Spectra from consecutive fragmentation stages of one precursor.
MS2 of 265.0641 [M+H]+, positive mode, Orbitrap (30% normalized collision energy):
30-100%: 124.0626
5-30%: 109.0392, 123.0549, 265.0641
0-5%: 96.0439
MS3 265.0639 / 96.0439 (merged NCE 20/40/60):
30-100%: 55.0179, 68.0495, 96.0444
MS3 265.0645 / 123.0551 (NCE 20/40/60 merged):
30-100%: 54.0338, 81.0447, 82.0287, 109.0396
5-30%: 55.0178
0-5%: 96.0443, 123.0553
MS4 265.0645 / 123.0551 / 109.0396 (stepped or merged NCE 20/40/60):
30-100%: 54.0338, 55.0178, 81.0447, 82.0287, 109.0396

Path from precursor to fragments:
C12H13N2O3S+, minus C7H7NO2S gives C5H6NO+
C12H13N2O3S+, minus C6H6O2S gives C6H7N2O+, minus CH2 gives C5H5N2O+
{"formula": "C12H12N2O3S", "smiles": "COc1ccc(NS(=O)(=O)c2ccccc2)cn1"}
